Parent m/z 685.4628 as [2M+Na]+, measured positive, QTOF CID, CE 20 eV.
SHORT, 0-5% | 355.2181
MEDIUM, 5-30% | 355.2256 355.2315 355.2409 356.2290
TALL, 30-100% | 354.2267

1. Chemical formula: C18H29N5O
2. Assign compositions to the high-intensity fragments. 354.2267 C18H29N5NaO+
